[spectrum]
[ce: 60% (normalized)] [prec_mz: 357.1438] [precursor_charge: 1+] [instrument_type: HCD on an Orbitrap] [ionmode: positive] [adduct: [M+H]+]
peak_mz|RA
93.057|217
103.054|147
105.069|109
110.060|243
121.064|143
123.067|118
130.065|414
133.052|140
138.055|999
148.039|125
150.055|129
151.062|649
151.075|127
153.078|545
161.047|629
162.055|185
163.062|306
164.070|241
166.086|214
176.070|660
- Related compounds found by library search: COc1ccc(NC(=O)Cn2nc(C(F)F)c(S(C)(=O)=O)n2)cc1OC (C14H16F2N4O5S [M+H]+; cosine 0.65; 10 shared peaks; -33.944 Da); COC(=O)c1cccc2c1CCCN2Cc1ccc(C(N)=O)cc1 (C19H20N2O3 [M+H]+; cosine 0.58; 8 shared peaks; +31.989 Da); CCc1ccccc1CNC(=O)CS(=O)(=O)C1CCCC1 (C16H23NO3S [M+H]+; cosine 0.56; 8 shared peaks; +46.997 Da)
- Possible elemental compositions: C15H24F3O4P (+0.3 ppm), C14H29ClN2O2S2 (+1.8 ppm), C19H20N2O5 (-2.0 ppm); 38 CHNOPSFCl formulas within 5 ppm
- Give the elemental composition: C19H20N2O5
- Structure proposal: COc1ccc(NC(=O)COc2cccc3c2CCNC3=O)c(OC)c1
